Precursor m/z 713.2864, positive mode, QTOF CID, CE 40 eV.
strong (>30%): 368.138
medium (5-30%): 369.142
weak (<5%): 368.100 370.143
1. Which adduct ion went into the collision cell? [2M+Na]+
2. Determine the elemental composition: C18H20FN3O3
3. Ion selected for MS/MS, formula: C36H40F2N6NaO6+
